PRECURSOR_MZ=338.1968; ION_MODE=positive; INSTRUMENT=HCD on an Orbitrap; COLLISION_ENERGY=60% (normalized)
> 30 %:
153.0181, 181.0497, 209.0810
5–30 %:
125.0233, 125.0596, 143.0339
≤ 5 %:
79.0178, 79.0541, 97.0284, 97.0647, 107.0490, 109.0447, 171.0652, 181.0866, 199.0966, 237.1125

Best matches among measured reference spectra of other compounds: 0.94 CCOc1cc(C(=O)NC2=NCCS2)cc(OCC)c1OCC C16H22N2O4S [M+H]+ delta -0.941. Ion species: [M+H]+. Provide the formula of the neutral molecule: C18H27NO5. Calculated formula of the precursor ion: C18H28NO5+. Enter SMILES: CCOc1cc(C(=O)NCC2CCCO2)cc(OCC)c1OCC.
